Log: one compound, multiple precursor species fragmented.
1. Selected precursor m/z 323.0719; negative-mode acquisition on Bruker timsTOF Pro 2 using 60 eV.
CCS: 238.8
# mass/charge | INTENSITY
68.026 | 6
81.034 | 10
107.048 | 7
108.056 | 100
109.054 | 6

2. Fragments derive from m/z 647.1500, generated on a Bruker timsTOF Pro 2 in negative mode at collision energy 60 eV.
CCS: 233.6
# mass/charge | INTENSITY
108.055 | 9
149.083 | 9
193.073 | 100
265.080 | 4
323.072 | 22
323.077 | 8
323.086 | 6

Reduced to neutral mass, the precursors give 324.0792 from 323.0719 as [M-H]-; 324.0786 from 647.1500 as [2M-H]-.
{"formula": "C14H14ClFN4O2", "fragments": "from the [2M-H]- precursor, 193.073 C8H9N4O2-; 149.083 C7H9N4-; 108.055 C5H6N3-", "smiles": "O=C(NCC1CCC(c2ncn[nH]2)O1)c1c(F)cccc1Cl"}
